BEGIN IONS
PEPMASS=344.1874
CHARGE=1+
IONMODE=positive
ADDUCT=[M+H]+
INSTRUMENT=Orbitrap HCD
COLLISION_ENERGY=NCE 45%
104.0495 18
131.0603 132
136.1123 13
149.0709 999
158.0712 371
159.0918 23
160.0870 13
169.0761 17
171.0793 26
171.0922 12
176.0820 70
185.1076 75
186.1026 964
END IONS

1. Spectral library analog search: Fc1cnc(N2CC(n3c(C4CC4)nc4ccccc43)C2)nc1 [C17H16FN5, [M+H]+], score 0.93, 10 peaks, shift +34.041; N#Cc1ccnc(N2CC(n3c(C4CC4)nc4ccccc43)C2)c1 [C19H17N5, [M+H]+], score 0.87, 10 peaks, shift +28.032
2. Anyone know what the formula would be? C21H21N5
3. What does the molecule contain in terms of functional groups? nitrile; benzene ring; pyridine; imidazole
4. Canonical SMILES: Cc1cc(C)c(C#N)c(N2CC(n3c(C4CC4)nc4ccccc43)C2)n1
